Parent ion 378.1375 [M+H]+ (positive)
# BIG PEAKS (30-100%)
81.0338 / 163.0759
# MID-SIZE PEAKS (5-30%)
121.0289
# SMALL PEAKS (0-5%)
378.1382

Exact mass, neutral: 377.1297
Which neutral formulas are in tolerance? C19H23NO5S (+1.4 ppm), C14H18F3N5O4 (-2.3 ppm), C16H22ClF2N3O3 (-4.1 ppm), C16H21F2NO7 (+4.3 ppm); 98 CHNOPSFCl formulas within 10 ppm
Empirical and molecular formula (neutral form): C19H23NO5S
Main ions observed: 163.0759 C10H11O2+; 121.0289 C7H5O2+; 81.0338 C5H5O+
Assigned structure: CCCOc1ccc(C(=O)N(Cc2ccco2)C2CCS(=O)(=O)C2)cc1
Instrument: Bruker timsTOF Pro 2
Energy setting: 20 eV
CCS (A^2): 191.8
